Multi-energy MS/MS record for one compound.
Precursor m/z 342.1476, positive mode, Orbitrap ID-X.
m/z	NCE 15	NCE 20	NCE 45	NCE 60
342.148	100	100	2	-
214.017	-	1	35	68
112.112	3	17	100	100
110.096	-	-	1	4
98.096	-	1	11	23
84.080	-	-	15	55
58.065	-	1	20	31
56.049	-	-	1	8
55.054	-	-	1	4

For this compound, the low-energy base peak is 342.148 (C15H24N3O4S+) and the high-energy base peak is 112.112 (C7H14N+).
Adduct	[M+H]+
Fragments	214.017 C8H8NO4S+; 112.112 C7H14N+; 98.096 C6H12N+; 84.080 C5H10N+; 58.065 C3H8N+
Formula	C15H23N3O4S
Class	Benzenesulfonamides
Smiles	C(=O)(NCC1CCCN1CC)c1cc(S(N)(=O)=O)ccc1OC
Name	Levosulpiride
